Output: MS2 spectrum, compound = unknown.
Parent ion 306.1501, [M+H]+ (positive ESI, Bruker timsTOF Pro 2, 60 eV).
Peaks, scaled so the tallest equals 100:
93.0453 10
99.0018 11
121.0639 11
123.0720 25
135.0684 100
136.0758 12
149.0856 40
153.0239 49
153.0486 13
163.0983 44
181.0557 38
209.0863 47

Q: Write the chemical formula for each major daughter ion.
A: 209.0863 C9H13N4S+, 181.0557 C7H9N4S+, 163.0983 C8H11N4+
Q: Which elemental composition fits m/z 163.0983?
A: C8H11N4+
Q: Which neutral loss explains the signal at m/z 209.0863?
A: C4H7N3
Q: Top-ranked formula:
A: C13H19N7S
Q: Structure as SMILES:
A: c1cn(CCCNc2cc(N3CCSCC3)ncn2)nn1
Q: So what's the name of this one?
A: 6-(thiomorpholin-4-yl)-N-[3-(1H-1,2,3-triazol-1-yl)propyl]pyrimidin-4-amine
